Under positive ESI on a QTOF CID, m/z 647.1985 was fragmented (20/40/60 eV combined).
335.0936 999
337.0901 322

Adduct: [2M+Na]+
Formula: C15H18ClFN2O2
